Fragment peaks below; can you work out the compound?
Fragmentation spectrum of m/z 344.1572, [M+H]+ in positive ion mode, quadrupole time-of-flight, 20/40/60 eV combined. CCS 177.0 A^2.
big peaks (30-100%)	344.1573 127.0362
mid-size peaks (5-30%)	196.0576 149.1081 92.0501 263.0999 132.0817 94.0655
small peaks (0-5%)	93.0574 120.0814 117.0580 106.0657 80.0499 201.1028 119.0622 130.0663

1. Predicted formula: C19H19F2N3O
2. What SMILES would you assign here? c1ccc(CNC2CC(=O)N(C3CC3)C2c2cccnc2)c(F)c1F
